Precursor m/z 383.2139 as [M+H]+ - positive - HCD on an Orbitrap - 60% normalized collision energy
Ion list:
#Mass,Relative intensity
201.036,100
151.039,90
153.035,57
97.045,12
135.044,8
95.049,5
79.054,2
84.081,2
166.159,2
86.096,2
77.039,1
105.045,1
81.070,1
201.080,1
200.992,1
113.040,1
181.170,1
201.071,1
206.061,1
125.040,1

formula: C20H28F2N2O3
smiles: FC(F)Oc1cc2c(cc1CNC1CCC(N3CCCCC3)CC1)OCO2
